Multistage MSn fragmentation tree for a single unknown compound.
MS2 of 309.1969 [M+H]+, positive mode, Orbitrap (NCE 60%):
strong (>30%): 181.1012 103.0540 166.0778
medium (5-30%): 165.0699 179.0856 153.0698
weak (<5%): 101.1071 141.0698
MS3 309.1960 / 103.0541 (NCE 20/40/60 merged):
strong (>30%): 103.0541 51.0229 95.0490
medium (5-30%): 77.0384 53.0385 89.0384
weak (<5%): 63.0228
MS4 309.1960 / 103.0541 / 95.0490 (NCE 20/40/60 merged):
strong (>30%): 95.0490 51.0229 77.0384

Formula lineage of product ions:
C20H25N2O+, minus C12H18N2O gives C8H7+
Question: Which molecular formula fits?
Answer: C20H24N2O
Question: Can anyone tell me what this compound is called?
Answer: 1-(2,2-diphenylpropanoyl)-4-methylpiperazine
Question: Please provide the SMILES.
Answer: CN1CCN(C(=O)C(C)(c2ccccc2)c2ccccc2)CC1
